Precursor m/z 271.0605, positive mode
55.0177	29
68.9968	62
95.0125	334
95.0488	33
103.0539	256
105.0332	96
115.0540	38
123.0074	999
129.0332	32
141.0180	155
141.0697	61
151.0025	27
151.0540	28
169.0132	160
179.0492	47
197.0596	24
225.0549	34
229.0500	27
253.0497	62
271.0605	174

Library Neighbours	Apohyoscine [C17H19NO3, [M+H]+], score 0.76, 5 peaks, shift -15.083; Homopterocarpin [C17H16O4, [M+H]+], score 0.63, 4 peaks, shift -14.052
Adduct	[M+H]+
Formula	C15H10O5
Precursor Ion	C15H11O5+
Neutral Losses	H2O (water) to 253.0497
Class	Flavones
Np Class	Shikimates and Phenylpropanoids / Flavonoids / Flavones
Name	Norwogonin
Smiles	O=c1cc(-c2ccccc2)oc2c(O)c(O)cc(O)c12
Main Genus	Scutellaria
Instrument	Orbitrap ID-X
Collision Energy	NCE 60
